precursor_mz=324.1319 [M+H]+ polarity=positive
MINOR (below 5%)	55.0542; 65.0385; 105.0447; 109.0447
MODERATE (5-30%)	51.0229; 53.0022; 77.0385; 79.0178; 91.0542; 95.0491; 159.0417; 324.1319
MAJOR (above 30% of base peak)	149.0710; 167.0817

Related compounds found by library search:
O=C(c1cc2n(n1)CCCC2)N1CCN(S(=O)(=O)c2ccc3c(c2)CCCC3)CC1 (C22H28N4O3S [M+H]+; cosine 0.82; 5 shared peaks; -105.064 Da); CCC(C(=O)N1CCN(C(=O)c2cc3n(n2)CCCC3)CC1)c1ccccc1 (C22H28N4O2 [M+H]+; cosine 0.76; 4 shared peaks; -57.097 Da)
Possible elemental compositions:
C16H16F3N3O (+0.2 ppm), C13H17F4N3O2 (-3.3 ppm), C13H23ClFN3OS (+3.7 ppm); 20 CHNOPSFCl formulas within 5 ppm
What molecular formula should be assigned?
C16H16F3N3O
Formula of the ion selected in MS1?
C16H17F3N3O+
Fragmentation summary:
159.0417 C8H6F3+; 149.0710 C8H9N2O+; 77.0385 C6H5+
Which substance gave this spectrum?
N-{[3-(TRIFLUOROMETHYL)PHENYL]METHYL}-4H,5H,6H,7H-PYRAZOLO[1,5-A]PYRIDINE-2-CARBOXAMIDE
Structure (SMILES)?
O=C(NCc1cccc(C(F)(F)F)c1)c1cc2n(n1)CCCC2
Instrument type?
Orbitrap ID-X, MSn scans merged into one pseudo-MS2
CE:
merged NCE 20/30/40/60
